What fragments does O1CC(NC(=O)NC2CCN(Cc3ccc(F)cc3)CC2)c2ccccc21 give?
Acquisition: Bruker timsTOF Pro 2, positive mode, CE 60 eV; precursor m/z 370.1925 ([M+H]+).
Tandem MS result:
119.050/6.7 = C8H7O+
109.045/100.0 = C7H6F+
91.055/32.5 = C7H7+
83.030/6.7
